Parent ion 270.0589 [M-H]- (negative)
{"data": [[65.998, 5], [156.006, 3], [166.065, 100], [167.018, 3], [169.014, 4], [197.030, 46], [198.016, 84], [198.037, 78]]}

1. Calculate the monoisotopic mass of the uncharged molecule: 271.0667
2. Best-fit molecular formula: C15H13NO2S
3. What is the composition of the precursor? C15H12NO2S-
4. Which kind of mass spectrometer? Orbitrap ID-X
5. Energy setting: NCE 60
